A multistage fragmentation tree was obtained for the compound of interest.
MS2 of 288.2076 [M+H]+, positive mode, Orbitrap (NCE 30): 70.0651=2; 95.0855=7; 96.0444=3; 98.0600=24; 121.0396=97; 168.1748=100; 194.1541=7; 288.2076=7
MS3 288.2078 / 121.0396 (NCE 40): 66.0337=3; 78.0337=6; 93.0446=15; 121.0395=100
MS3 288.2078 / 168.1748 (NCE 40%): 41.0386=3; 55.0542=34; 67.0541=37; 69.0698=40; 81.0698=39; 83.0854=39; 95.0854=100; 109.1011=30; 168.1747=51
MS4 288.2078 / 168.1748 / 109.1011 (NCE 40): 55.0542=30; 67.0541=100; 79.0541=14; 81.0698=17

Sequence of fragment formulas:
C17H26N3O+, minus C11H21N gives C6H5N2O+
C17H26N3O+, minus C6H4N2O gives C11H22N+, minus C3H9N gives C8H13+
What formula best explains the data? C17H25N3O. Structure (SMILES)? C1(CC2CCCN2C(=O)Nc2ccncc2)CCCCC1.
